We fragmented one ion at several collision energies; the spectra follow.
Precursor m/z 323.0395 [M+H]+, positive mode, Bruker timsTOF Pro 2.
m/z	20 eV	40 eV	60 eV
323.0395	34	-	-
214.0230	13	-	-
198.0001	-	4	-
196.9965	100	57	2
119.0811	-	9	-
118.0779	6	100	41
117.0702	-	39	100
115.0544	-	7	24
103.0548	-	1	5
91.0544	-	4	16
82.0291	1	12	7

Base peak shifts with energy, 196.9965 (C9H10Br+) first, then 117.0702 (C9H9+) at the top of the ramp.
FORMULA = C14H15BrN2O2
SMILES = Cc1c(Br)cccc1CCNC(=O)Cc1ccon1
